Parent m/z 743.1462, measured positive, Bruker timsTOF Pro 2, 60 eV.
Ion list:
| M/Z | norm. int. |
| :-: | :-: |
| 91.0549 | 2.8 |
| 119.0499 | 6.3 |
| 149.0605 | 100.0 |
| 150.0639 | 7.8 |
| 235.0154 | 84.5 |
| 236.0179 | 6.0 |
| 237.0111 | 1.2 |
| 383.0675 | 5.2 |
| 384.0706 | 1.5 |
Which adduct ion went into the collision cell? [2M+Na]+. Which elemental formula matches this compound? C17H16N2O5S. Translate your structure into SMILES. CC(NS(=O)(=O)Cc1noc2ccccc12)c1ccc2c(c1)OCO2. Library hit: N-[1-(1,3-dioxaindan-5-yl)ethyl]-1-(1,2-benzoxazol-3-yl)methanesulfonamide.
